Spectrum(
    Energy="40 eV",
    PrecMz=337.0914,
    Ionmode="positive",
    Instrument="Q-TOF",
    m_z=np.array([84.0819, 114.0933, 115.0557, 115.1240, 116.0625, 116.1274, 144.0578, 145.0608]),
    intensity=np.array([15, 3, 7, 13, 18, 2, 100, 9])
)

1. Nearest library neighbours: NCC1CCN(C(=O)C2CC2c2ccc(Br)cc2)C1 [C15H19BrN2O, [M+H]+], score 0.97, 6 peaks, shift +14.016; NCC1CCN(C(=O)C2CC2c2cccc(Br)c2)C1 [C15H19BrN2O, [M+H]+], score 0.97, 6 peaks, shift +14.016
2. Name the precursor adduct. [M+H]+
3. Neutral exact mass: 336.0837
4. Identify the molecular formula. C16H21BrN2O
5. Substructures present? amide, secondary amine, benzene ring, pyrrolidine, aryl bromide
6. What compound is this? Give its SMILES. CNCC1CCN(C(=O)C2CC2c2ccc(Br)cc2)C1
